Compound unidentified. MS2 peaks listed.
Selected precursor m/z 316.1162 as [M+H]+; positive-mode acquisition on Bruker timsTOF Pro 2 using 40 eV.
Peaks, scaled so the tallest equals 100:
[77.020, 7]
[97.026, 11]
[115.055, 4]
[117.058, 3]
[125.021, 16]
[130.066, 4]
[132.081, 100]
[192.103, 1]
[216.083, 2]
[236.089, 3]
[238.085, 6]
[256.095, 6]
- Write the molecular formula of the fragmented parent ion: C15H17F3NO3+
- Note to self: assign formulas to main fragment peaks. 256.095 C13H13F3NO+; 238.085 C13H11F3N+; 132.081 C9H10N+; 130.066 C6H9FNO+; 125.021 C4H4F3O+; 117.058 C5H8FNO+; 97.026 C3H4F3+; 77.020 C3H3F2+
- Elemental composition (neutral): C15H16F3NO3
- Best-matching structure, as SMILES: COC(=O)C1CCN(C(=O)CCC(F)(F)F)c2ccccc21
- Proper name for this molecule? methyl 1-(4,4,4-trifluorobutanoyl)-1,2,3,4-tetrahydroquinoline-4-carboxylate
